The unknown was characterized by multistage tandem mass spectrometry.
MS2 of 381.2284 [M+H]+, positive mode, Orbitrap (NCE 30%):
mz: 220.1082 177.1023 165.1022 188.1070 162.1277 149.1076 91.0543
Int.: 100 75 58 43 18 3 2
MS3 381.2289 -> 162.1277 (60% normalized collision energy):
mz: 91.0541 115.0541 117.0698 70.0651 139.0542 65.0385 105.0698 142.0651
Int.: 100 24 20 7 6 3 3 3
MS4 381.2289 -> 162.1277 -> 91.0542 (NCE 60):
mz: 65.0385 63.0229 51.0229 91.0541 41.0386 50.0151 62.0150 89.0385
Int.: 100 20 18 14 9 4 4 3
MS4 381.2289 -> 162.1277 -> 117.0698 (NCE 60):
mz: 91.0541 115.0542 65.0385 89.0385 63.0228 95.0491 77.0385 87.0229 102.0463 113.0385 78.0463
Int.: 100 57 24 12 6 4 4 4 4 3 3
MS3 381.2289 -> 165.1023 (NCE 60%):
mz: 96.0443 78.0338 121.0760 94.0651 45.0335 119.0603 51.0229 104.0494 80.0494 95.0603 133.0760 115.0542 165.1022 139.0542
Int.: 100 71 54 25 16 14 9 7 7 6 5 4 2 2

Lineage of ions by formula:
C22H29N4O2+ -(C11H13N3O2)-> C11H16N+ -(C4H9N)-> C7H7+
C22H29N4O2+ -(C11H13N3O2)-> C11H16N+ -(C2H7N)-> C9H9+
C22H29N4O2+ -(C13H16N2O)-> C9H13N2O+
1. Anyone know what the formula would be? C22H28N4O2
2. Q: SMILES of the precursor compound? C(c1ccccc1)C1CCCN1C(=O)NCc1cccnc1N1CCOCC1
